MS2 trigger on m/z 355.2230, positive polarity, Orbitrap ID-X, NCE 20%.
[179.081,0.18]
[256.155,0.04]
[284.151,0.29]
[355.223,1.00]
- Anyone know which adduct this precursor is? [M+H]+
- Assigned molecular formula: C19H26N6O
- Exercise: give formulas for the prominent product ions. 284.151 C15H18N5O+, 256.155 C14H18N5+
- 2D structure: Cc1cc(C)n(-c2cncc(N3CCC(C(=O)N4CCCC4)CC3)n2)n1
